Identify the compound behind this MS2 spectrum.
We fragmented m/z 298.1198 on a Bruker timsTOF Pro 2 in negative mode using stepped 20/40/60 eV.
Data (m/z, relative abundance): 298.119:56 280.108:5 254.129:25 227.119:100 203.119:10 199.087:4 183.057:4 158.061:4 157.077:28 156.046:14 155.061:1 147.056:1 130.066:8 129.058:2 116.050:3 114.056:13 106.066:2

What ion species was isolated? [M-H]-. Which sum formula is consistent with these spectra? C16H17N3O3. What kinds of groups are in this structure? carboxylic acid, amide, benzene ring, pyrrolidine, pyrazole. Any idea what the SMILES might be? Cc1ccccc1-n1cc(C(=O)N2CCCC2C(=O)O)cn1. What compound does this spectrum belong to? (2R)-1-[1-(2-methylphenyl)-1H-pyrazole-4-carbonyl]pyrrolidine-2-carboxylic acid.
